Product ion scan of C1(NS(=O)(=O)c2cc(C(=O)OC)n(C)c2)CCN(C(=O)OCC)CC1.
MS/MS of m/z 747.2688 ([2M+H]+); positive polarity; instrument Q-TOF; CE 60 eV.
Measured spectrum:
strong (>30%): 84.082 [C5H10N+] 128.072 [C6H10NO2+] 156.102 [C8H14NO2+] 202.017 [C7H8NO4S+]
medium (5-30%): 112.113 [C7H14N+] 127.088 [C6H11N2O+]
CCS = 259.2
